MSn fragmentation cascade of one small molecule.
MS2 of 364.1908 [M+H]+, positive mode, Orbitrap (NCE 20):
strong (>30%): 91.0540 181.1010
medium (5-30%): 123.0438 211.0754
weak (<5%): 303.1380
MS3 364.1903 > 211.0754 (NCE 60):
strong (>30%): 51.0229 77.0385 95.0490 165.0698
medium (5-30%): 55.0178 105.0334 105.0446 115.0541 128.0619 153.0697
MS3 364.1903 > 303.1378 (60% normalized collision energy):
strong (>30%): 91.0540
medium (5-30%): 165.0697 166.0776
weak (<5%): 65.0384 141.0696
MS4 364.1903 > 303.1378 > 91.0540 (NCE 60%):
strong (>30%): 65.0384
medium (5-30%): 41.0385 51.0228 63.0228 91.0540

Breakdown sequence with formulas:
C23H26NO3+ -(C9H15NO)-> C14H11O2+
C23H26NO3+ -(C2H7NO)-> C21H19O2+ -(C14H12O2)-> C7H7+
What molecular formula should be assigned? C23H25NO3. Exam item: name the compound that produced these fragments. 2-((3,4-Bis(benzyloxy)benzyl)amino)ethan-1-ol. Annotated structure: OCCNCc1ccc(OCc2ccccc2)c(OCc2ccccc2)c1.
